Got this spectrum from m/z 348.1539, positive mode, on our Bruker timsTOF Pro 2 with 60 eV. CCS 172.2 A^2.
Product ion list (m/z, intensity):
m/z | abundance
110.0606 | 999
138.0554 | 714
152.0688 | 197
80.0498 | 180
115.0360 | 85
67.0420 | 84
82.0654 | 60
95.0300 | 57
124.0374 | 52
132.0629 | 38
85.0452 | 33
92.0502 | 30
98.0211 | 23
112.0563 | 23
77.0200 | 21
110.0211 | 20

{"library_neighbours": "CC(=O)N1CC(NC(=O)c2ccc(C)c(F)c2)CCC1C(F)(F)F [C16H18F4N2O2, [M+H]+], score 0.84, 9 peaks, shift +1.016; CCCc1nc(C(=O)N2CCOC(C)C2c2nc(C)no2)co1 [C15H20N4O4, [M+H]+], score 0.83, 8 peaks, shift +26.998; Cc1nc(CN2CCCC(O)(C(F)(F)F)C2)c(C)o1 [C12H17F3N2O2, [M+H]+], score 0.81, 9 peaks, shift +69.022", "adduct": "[M+H]+", "candidate_formulas": "C15H20F3N3O3 (+2.7 ppm), C13H17N9O3 (+3.4 ppm), C11H27FN3O4PS (+6.4 ppm); 62 CHNOPSFCl formulas within 10 ppm", "formula": "C15H20F3N3O3", "precursor_ion": "C15H21F3N3O3+", "name": "N-[1-(2-propyl-1,3-oxazole-4-carbonyl)-6-(trifluoromethyl)piperidin-3-yl]acetamide", "smiles": "C1CC(C(F)(F)F)N(C(=O)c2coc(CCC)n2)CC1NC(C)=O"}
